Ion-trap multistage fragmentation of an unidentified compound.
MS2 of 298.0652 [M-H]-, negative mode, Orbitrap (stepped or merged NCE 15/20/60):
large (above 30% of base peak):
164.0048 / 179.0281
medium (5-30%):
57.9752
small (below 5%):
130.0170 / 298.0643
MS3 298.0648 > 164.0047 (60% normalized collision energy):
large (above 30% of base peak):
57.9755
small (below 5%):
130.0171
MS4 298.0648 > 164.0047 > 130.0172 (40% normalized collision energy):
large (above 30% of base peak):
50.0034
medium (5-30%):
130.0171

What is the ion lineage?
C15H12N3O2S- -(C8H8NO)-> C7H4N2OS- -(H2S)-> C7H2N2O-
Chemical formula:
C15H13N3O2S
Name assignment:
Frentizole
Structure, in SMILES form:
COc1ccc2nc(NC(=O)Nc3ccccc3)sc2c1
